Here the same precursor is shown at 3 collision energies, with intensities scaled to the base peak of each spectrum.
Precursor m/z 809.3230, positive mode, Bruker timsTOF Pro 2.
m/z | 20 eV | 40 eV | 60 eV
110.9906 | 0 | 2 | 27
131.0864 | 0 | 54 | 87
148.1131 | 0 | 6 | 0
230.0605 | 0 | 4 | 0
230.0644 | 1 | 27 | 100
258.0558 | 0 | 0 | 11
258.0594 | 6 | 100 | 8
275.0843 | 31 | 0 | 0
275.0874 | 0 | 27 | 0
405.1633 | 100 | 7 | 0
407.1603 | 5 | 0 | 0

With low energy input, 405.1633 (C24H25N2O2S+) is the prominent product ion; with high energy input, 230.0644 (C13H12NOS+) is.
- What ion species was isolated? [2M+H]+
- Assign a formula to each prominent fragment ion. 405.1633 C24H25N2O2S+; 258.0594 C14H12NO2S+; 230.0644 C13H12NOS+; 131.0864 C10H11+; 110.9906 C5H3OS+
- What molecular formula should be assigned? C24H24N2O2S
- Any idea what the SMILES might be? O=C(NC(Cc1ccccc1)C(=O)NC1CCCc2ccccc21)c1cccs1
- Best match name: 3-phenyl-N-(1,2,3,4-tetrahydronaphthalen-1-yl)-2-[(thiophen-2-yl)formamido]propanamide
